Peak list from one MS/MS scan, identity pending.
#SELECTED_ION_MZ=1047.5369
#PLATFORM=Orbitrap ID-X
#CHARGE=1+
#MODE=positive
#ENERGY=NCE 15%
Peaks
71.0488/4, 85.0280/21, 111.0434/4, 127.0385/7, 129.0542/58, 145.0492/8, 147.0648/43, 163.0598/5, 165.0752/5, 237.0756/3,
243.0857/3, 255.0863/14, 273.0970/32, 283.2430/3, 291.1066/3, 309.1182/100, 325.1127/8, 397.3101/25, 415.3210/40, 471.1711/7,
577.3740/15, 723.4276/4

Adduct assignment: [M+H]+. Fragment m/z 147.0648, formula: C6H11O4+. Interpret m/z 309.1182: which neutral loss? C39H62O13. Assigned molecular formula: C51H82O22. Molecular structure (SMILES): CC1CCC2(OC1)OC1CC3C4CC=C5CC(OC6OC(CO)C(OC7OC(CO)C(O)C(OC8OC(CO)C(O)C(O)C8O)C7O)C(O)C6OC6OC(C)C(O)C(O)C6O)CCC5(C)C4CCC3(C)C1C2C. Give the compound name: Zingiberen newsaponin.
